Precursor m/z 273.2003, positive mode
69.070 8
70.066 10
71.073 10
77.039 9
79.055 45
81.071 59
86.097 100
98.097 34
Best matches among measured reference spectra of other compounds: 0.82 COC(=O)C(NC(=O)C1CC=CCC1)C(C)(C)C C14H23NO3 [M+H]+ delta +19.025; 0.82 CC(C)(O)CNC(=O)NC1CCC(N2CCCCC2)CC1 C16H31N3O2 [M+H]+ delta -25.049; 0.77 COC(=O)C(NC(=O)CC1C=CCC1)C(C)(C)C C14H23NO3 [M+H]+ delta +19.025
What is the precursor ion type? [M+H]+
What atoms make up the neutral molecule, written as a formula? C14H28N2OS
Formula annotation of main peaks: 86.097 C5H12N+, 81.071 C6H9+, 79.055 C6H7+
Which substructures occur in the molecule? amide, primary amine, thioether
Output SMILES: CCSC1CCCCN(C(=O)C(N)C(C)(C)C)C1
Instrument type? Bruker timsTOF Pro 2
Energy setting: 60 eV
Collision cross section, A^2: 164.9
